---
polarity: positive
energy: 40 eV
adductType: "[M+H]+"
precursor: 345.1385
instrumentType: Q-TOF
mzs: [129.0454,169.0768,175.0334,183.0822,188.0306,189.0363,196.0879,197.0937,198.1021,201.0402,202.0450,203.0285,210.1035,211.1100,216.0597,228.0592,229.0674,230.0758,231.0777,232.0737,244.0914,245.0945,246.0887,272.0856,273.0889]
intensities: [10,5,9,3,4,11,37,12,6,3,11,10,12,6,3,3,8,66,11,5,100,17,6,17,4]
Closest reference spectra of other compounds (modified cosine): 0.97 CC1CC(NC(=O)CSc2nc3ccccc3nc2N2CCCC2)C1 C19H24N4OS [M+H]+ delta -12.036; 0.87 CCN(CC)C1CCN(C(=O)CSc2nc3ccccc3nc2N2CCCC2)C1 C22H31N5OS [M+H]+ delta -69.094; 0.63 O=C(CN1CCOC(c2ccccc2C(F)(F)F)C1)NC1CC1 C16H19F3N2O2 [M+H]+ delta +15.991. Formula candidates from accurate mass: C17H20N4O2S (+1.5 ppm), C12H26FN2O4PS (-6.6 ppm), C14H24N4O2S2 (-8.3 ppm), C21H22ClFO (-9.0 ppm); 73 CHNOPSFCl formulas within 10 ppm. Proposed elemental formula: C17H20N4O2S. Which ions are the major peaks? 272.0856 C14H14N3OS+; 244.0914 C13H14N3S+; 230.0758 C12H12N3S+; 202.0450 C10H8N3S+; 196.0879 C12H10N3+. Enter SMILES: O=C(CSc1nc2ccccc2nc1N1CCCC1)N1CCCO1. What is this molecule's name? 1-(1,2-oxazolidin-2-yl)-2-{[3-(pyrrolidin-1-yl)quinoxalin-2-yl]sulfanyl}ethan-1-one.
